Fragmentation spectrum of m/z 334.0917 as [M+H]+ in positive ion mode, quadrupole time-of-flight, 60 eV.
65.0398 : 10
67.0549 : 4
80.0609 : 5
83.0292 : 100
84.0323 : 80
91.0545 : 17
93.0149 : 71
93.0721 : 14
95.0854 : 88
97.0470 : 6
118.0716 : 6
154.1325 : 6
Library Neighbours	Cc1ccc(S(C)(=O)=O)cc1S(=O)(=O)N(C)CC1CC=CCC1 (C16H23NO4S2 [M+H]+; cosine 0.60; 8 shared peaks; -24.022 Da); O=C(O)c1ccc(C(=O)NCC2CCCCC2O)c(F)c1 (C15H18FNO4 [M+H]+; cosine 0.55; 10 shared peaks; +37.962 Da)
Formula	C14H17F2NO4S
Groups	carboxylic acid; sulfonamide; benzene ring; aryl fluoride
Smiles	O=C(O)c1ccc(S(=O)(=O)NCC2CCCC(F)C2)c(F)c1
